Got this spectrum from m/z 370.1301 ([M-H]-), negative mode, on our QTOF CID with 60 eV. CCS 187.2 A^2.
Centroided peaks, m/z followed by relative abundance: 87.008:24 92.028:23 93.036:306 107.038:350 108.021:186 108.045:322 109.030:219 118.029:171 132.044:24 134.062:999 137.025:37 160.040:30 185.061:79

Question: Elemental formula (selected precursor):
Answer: C20H20NO6-
Question: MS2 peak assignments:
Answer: 134.062 C8H8NO-; 109.030 C6H5O2-; 108.045 C6H6NO-; 107.038 C6H5NO-; 93.036 C6H5O-
Question: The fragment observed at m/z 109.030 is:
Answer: C6H5O2-
Question: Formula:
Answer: C20H21NO6
Question: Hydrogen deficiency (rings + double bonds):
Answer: 11
Question: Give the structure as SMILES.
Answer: CCOc1ccccc1Oc1ccccc1C(=O)N1CCOC(C(=O)O)C1
